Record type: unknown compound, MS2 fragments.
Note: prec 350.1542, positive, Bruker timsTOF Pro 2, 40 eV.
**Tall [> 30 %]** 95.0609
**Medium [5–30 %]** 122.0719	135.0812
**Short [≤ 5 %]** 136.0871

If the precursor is [M+H]+, then M = 350.1542 - 1.0073 = 349.1469 Da.
Taking C17H23N3O3S from the 61 candidates at 10 ppm (+2.6 ppm error, RDBE 8).
Assigned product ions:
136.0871 C7H10N3+, loss of C10H14O3S
135.0812 C9H11O+, loss of C8H13N3O2S
122.0719 C6H8N3+, loss of C11H16O3S
95.0609 C5H7N2+, loss of C12H17NO3S
Q: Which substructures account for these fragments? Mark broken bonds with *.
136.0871 *N(Cc1nccn1*)C1CC1
135.0812 *c1cc(C)c(OC)cc1C
95.0609 *Cc1nccn1C
The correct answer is N-cyclopropyl-4-methoxy-2,5-dimethyl-N-[(1-methyl-1H-imidazol-2-yl)methyl]benzene-1-sulfonamide, C17H23N3O3S, SMILES COc1cc(C)c(S(=O)(=O)N(Cc2nccn2C)C2CC2)cc1C.
